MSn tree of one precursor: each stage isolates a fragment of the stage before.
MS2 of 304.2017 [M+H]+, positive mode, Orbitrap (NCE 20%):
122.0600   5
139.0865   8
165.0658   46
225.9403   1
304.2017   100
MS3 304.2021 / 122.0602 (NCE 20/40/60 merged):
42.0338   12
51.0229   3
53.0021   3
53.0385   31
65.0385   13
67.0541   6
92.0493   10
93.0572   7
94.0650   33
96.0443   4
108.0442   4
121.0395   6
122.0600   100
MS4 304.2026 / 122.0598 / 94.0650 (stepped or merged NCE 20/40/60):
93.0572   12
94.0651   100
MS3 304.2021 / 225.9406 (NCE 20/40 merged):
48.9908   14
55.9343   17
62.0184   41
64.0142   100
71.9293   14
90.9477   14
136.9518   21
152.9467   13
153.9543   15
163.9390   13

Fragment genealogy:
C17H26N3O2+, minus C10H18N2O gives C7H8NO+, minus CO gives C6H8N+
{"formula": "C17H25N3O2", "smiles": "COc1ccncc1CNC(=O)NC1CC1C1CCCCC1"}
